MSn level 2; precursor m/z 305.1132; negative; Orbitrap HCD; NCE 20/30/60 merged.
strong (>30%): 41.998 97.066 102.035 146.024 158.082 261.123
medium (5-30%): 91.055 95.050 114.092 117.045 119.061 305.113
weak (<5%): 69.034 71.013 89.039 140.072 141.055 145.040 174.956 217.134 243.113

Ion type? [M-H]-. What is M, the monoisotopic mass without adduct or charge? 306.1216. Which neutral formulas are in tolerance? C10H18F4N2O4 (+0.7 ppm), C10H19ClN6O3 (-0.8 ppm), C12H22ClF3O3 (-1.6 ppm), C15H18N2O5 (-3.6 ppm), C10H22Cl2F2N4 (+5.0 ppm); 19 CHNOPSFCl formulas within 5 ppm. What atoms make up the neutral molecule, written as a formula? C15H18N2O5. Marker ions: 41.998 = cyanate. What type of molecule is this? Benzoic acids and derivatives. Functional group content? carboxylic acid; amide; benzene ring. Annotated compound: IDE1. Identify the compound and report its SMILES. O=C(O)CCCCCC(=O)NN=Cc1ccccc1C(=O)O.
